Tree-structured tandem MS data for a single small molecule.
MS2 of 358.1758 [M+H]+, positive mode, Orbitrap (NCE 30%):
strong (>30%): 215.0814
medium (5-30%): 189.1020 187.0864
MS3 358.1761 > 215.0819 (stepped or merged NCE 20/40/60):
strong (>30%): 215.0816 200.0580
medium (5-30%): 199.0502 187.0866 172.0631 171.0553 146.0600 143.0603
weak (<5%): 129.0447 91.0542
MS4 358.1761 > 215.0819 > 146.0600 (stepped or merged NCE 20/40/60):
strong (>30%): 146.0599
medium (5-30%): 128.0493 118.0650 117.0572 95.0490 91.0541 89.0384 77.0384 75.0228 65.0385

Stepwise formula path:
C19H24N3O4+ -(C7H13NO2)-> C12H11N2O2+
- What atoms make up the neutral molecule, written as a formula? C19H23N3O4
- Which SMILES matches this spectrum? c1(-c2nn(C)cc2C(=O)NC2CCC(C(=O)O)CC2)ccccc1OC
